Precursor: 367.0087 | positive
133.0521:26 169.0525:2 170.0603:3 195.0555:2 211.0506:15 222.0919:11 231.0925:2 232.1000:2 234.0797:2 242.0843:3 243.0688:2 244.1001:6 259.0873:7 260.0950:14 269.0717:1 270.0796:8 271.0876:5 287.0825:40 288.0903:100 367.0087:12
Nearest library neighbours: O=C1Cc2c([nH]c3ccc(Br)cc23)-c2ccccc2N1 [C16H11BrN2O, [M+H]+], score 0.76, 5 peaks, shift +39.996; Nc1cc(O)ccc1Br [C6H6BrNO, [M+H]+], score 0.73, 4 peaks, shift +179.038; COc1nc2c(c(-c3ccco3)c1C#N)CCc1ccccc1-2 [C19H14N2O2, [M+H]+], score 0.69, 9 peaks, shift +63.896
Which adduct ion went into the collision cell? [M+H]+
Mass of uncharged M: 366.0004
Elemental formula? C18H11BrN2O2
Proposed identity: TCS PIM-1 1
Structure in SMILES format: c1ccccc1-c1cc(-c2cc(Br)ccc2O)[nH]c(=O)c1C#N
Instrument: Orbitrap ID-X
Which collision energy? NCE 45
